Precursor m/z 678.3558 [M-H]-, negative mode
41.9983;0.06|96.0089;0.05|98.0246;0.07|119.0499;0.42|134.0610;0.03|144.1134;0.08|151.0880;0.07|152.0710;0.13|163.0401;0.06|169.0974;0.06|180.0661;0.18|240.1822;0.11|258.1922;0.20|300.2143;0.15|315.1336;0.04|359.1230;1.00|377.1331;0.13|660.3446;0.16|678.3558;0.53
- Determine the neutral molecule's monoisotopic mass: 679.3653
- Deduce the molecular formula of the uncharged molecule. C30H49N9O9
- What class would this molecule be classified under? Amino acids, peptides, and analogues
- Functional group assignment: carboxylic acid, amide, phenol, primary amine, guanidine, benzene ring
- Title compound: Thymopentin
- Structure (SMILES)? CC(C)C(NC(=O)C(CC(=O)O)NC(=O)C(CCCCN)NC(=O)C(N)CCCN=C(N)N)C(=O)NC(Cc1ccc(O)cc1)C(=O)O
- Instrument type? Orbitrap ID-X, MSn scans merged into one pseudo-MS2
- Collision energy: merged NCE 20/30/40/60
